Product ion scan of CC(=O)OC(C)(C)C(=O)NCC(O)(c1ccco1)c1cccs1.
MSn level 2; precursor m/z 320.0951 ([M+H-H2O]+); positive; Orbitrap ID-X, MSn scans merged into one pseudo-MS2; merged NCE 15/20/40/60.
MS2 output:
147.0263 ... 0.23
162.0372 ... 0.09
171.0265 ... 0.09
190.0324 ... 0.10
214.0688 ... 0.11
215.0528 ... 0.13
232.0794 ... 0.58
260.0741 ... 1.00
